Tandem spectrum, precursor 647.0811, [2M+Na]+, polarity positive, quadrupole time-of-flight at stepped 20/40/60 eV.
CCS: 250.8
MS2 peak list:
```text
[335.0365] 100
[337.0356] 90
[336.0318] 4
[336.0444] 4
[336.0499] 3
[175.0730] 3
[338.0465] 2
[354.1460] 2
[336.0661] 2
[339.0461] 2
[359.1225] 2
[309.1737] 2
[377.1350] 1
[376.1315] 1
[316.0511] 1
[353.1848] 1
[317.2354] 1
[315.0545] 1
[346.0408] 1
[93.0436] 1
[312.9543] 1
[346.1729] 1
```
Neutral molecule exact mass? 312.0473
Give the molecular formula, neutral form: C13H17BrN2O2
Which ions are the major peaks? 335.0365 C13H17BrN2NaO2+
Canonical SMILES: CCn1cc(Br)c(=O)c(NC(=O)C2(C)CCC2)c1
